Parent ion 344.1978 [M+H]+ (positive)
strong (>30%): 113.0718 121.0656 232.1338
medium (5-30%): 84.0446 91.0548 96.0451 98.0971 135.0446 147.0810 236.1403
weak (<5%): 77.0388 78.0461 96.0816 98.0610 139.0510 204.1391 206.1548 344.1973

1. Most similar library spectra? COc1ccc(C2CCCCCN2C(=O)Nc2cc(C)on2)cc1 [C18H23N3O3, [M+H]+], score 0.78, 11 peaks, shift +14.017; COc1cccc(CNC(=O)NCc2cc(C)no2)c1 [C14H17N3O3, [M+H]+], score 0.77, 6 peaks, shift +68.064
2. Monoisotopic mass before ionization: 343.1896
3. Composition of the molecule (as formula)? C19H25N3O3
4. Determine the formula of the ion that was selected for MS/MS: C19H26N3O3+
5. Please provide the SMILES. c1(OC)ccc(C2CCCCCN2C(=O)NCc2cc(C)on2)cc1
6. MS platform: Bruker timsTOF Pro 2
7. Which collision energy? 20/40/60 eV combined
8. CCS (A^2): 182.8
